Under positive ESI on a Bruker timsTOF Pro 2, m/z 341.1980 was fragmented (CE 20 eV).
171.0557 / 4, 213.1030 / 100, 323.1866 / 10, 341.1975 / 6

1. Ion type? [M+H]+
2. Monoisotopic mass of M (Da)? 340.1899
3. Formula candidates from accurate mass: C16H33FO2S2 (+0.4 ppm), C11H26ClFN8O (+1.5 ppm), C19H24N4O2 (+2.3 ppm), C15H30ClFN2O3 (-6.4 ppm); 37 CHNOPSFCl formulas within 10 ppm
4. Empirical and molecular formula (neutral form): C19H24N4O2
5. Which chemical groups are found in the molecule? amide; lactam; benzene ring; pyrazole
6. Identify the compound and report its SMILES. c1nn(C(C)C)c(-c2ccccc2)c1C(=O)NCC1CCCC(=O)N1
7. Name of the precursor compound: N-{[(2R)-6-oxopiperidin-2-yl]methyl}-5-phenyl-1-(propan-2-yl)-1H-pyrazole-4-carboxamide
